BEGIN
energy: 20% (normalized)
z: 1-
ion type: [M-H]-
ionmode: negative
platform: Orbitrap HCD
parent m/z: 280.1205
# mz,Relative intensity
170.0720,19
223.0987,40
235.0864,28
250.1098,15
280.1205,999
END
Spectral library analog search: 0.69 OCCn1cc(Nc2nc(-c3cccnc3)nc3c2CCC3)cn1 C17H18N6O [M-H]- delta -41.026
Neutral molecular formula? C15H15N5O
Rings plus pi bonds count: 11
SMILES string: OCCn1cc(Nc2ccnc(-c3ccccc3)n2)cn1
